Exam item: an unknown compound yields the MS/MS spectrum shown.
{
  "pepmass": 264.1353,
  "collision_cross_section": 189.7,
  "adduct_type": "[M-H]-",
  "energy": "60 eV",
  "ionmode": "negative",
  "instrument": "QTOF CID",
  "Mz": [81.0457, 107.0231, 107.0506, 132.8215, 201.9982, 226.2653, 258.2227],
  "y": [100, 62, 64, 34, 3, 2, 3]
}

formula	C13H19N3O3
smiles	CCC1CC(C(=O)Nc2c[nH]c(C(N)=O)c2)CCO1
